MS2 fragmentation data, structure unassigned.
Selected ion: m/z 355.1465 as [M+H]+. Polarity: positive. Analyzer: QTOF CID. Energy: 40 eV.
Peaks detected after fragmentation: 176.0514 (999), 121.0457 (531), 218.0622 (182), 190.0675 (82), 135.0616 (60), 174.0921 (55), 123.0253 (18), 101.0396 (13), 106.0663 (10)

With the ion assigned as [M+H]+, the free molecule has mass 355.1465 - 1.0073 = 354.1392.
Of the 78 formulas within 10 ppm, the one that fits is C20H19FN2O3 (+3.5 ppm, RDBE 12).
Interpreting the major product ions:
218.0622 C12H9FNO2+, loss of C8H11NO
190.0675 C11H9FNO+, loss of C9H11NO2
176.0514 C10H7FNO+, loss of C10H13NO2
Portions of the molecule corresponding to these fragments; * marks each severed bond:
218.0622 *C(=O)CCc1ncc(-c2ccc(F)cc2)o1
190.0675 *CCc1ncc(-c2ccc(F)cc2)o1
176.0514 *Cc1ncc(-c2ccc(F)cc2)o1
ID: c1(F)ccc(-c2cnc(CCC(=O)Nc3ccc(COC)cc3)o2)cc1  FORMULA: C20H19FN2O3
